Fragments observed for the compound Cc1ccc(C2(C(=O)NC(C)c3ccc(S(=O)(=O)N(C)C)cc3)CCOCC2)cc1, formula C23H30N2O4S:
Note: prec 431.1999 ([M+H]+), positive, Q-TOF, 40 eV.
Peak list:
abundant:
105.0703 119.0861 131.0860 145.1016 148.1124 157.1017 175.1120
less abundant:
83.0499 117.0702 142.0785 147.0810 147.1170
